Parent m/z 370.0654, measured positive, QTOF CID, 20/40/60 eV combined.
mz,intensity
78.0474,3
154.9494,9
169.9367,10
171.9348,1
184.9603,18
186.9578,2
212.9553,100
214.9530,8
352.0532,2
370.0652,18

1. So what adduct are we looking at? [M+H]+
2. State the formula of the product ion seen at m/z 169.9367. C6H3BrO+
3. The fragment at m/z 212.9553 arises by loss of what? C8H15NO2
4. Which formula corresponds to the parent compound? C16H20BrNO4
5. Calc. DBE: 7
6. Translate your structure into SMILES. COc1ccc(Br)c(C(=O)N2CCCC(CCC(=O)O)C2)c1
7. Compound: 3-[1-(2-bromo-5-methoxybenzoyl)piperidin-3-yl]propanoic acid
